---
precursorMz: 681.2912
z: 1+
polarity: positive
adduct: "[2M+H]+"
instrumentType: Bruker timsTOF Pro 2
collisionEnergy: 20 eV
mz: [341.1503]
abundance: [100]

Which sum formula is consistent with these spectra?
C19H20N2O4
Which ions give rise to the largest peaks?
341.1503 C19H21N2O4+
